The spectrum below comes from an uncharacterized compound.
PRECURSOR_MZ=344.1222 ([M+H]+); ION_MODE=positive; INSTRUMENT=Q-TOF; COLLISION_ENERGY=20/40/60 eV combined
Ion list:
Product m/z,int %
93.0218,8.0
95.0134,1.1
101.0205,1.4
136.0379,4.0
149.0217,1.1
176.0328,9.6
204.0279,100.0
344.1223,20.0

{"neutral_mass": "343.1144", "precursor_ion": "C15H17F3N3O3+", "fragments": "204.0279 C8H5F3NO2+, 176.0328 C7H5F3NO+", "formula": "C15H16F3N3O3", "rdbe": "8", "groups": "amide; lactam; pyridine; piperidine; trifluoromethyl", "name": "(4aR,7aS)-1-[6-(2,2,2-trifluoroethoxy)pyridine-3-carbonyl]-octahydro-1H-pyrrolo[3,4-b]pyridin-5-one", "smiles": "O=C1NCC2C1CCCN2C(=O)c1ccc(OCC(F)(F)F)nc1"}
